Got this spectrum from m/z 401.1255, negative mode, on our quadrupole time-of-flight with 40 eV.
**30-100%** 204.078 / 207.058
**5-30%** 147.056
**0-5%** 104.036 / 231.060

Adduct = [M+HCOO]-
Candidate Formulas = C13H26ClFN4S2 (+0.4 ppm), C14H21F4N2O2P (-1.1 ppm), C18H25FO2S2 (-2.0 ppm), C18H17FN4O3 (-3.3 ppm), C20H20O6 (+3.7 ppm); 85 CHNOPSFCl formulas within 10 ppm
Formula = C18H17FN4O3
Precursor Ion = C19H18FN4O5-
Fragments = 207.058 C10H8FN2O2-, 204.078 C10H10N3O2-, 147.056 C8H7N2O-
Smiles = Cc1nc2cc(NC(=O)CNC(=O)NCc3ccc(F)cc3)ccc2o1
